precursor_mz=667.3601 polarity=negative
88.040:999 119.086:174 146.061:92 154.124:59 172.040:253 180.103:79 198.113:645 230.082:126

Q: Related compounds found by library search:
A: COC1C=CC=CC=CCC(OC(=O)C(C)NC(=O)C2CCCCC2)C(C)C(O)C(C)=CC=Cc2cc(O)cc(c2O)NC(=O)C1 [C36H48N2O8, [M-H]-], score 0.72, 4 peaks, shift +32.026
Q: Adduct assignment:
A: [M+HCOO]-
Q: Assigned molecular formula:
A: C36H50N2O7
Q: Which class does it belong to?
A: Macrolactams
Q: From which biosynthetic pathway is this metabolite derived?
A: Polyketides / Macrolides
Q: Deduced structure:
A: CC1C(OC(=O)C(C)NC(=O)C2CCCCC2)CC=CC=CC=CC(OC)CC(=O)Nc2cc(O)cc(c2)CCC=C(C)C1O
Q: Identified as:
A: Trienomycin A
Q: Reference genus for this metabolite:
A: Streptomyces
Q: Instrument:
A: Orbitrap ID-X
Q: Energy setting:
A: 60% (normalized)
